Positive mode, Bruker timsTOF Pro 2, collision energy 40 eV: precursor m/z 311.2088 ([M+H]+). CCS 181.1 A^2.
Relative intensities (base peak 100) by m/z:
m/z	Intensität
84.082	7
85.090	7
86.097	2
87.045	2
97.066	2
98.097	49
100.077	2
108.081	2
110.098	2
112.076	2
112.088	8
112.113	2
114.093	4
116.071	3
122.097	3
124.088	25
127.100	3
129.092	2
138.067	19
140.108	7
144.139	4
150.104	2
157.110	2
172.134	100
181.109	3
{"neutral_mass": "310.2005", "precursor_ion": "C15H27N4O3+", "formula": "C15H26N4O3", "smiles": "COCC1CN(CC(=O)Nc2cc(C)nn2C)CC(C)(C)O1"}
